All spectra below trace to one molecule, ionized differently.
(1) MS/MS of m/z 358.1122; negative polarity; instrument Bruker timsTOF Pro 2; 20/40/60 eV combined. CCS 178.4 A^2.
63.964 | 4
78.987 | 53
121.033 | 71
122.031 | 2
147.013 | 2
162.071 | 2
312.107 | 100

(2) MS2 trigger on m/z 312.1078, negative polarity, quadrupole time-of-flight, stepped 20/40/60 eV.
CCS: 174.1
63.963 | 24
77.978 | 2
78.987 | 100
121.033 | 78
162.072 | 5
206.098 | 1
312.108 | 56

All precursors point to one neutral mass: 313.1140 from 358.1122 as [M+HCOO]-, 313.1151 from 312.1078 as [M-H]-.
Question: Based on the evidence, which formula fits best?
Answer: C15H20FNO3S
Question: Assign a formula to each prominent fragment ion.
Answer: from the [M-H]- precursor, 162.072 C10H9FN-, 121.033 C4H9O2S-, 78.987 CH3O2S-, 63.963 O2S-
Question: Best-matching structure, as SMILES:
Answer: CCCS(=O)(=O)CC(=O)NCC1(c2cccc(F)c2)CC1
